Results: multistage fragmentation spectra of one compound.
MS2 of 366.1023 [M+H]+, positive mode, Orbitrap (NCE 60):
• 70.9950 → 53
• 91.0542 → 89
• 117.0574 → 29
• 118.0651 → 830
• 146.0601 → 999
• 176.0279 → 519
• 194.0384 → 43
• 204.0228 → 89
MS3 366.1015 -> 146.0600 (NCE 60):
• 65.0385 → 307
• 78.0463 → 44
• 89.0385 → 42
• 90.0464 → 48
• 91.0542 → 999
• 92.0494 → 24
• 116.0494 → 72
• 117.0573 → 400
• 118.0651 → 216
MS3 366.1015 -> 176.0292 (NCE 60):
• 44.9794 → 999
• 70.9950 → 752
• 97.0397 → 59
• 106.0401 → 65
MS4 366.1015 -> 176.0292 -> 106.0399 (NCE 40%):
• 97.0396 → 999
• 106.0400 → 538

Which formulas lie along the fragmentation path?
C18H16N5O2S+ -(C9H8N4OS)-> C9H8NO+
{"formula": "C18H15N5O2S", "smiles": "N1C(=O)Cc2cc(CNC(=O)Cc3csc(-c4ncccn4)n3)ccc21"}
